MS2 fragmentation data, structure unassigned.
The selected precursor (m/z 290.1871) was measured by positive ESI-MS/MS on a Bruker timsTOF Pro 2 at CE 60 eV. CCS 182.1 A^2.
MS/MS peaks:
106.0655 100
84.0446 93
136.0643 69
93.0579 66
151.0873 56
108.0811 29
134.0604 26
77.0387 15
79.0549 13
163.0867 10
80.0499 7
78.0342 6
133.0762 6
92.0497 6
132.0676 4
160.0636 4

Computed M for [M+H]+: 290.1871 - 1.0073 = 289.1798
Neutral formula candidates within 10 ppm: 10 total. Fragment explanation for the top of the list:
C16H23N3O2 +2.8 ppm, 100%
C11H24ClN7 +5.7 ppm, 55%
C9H20FN9O +8.1 ppm, 92%
Most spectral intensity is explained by C16H23N3O2; it sits at +2.8 ppm with RDBE 7.
Product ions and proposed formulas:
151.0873 C8H11N2O+, loss of C8H13NO
136.0643 C7H8N2O+, loss of C9H16NO
106.0655 C7H8N+, loss of C9H16N2O2
93.0579 C6H7N+, loss of C10H17N2O2
84.0446 C4H6NO+, loss of C12H18N2O
Matched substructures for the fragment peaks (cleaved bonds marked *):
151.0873 *NC(=O)c1cncc(CC)c1
136.0643 *Cc1cncc(C(=O)N*)c1
106.0655 *c1cncc(CC)c1
93.0579 *Cc1cncc(*)c1
These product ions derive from CCc1cncc(C(=O)NC2CC(=O)N(C(C)(C)C)C2)c1, molecular formula C16H23N3O2.
